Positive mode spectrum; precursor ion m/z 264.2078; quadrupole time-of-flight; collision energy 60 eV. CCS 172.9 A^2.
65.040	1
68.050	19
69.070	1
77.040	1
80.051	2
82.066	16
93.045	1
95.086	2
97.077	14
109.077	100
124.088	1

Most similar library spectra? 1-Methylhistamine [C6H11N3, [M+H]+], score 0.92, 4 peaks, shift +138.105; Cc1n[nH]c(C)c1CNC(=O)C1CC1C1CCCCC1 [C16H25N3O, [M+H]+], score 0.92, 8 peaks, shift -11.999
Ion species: [M+H]+
Formula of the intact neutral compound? C15H25N3O
Precursor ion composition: C15H26N3O+
Write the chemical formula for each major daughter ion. 109.077 C6H9N2+; 97.077 C5H9N2+; 82.066 C5H8N+; 68.050 C4H6N+
How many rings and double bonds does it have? 5
What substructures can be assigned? amide, pyrazole
Structure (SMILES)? Cc1n[nH]c(C)c1CNC(=O)CC1CCCCC1C
